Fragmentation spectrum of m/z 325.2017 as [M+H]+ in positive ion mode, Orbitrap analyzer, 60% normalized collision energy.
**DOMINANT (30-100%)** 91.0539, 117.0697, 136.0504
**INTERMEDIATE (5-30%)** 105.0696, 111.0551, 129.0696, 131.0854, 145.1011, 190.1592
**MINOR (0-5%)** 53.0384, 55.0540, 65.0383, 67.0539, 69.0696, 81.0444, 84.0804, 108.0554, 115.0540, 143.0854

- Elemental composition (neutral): C19H24N4O
- Proposed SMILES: Cc1nnccc1NC(=O)N1CCC(CCc2ccccc2)CC1
